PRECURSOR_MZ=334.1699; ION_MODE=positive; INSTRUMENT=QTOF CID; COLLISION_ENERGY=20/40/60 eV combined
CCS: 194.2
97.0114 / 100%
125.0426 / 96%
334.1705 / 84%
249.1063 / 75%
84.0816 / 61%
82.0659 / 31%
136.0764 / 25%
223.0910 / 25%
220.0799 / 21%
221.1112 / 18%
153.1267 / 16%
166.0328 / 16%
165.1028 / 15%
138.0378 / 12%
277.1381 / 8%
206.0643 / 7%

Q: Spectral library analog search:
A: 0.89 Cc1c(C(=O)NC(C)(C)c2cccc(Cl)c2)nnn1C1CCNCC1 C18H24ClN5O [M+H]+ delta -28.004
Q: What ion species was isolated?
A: [M+H]+
Q: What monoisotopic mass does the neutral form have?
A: 333.1623
Q: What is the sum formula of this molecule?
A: C16H23N5OS
Q: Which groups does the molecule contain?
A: amide, secondary amine, piperidine, thiophene
Q: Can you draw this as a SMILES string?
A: CCC(NC(=O)c1nnn(C2CCNCC2)c1C)c1cccs1
